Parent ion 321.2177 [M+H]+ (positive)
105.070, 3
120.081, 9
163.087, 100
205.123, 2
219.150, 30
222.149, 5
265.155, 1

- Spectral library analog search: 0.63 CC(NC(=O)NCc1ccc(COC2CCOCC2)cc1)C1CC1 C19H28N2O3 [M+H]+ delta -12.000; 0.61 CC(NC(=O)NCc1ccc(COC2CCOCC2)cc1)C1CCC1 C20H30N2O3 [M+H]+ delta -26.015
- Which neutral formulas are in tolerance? C18H28N2O3 (+1.3 ppm), C13H29ClN6O (+4.0 ppm), C17H33ClO3 (-4.4 ppm), C15H32N2O3S (-9.2 ppm), C13H26F2N6O (-10.0 ppm); 16 CHNOPSFCl formulas within 10 ppm
- What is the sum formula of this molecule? C18H28N2O3
- Major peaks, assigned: 219.150 C13H19N2O+; 163.087 C9H11N2O+; 120.081 C8H10N+
- Predicted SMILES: CC(C)(C)NC(=O)NCc1cccc(COC2CCOCC2)c1
- Which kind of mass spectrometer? Bruker timsTOF Pro 2
- Collision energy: 20 eV
- Collision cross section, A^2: 176.1
